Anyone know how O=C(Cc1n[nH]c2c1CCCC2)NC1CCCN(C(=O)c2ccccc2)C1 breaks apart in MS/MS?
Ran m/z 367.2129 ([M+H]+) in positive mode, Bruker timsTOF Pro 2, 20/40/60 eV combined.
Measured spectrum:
- intense, 30-100%: 105.0340, 135.0920, 163.0872, 188.1074, 205.1341, 367.2139
- moderate, 5-30%: 77.0392, 84.0815, 107.0609
- faint, 0-5%: 162.1030, 245.1763
CCS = 192.4
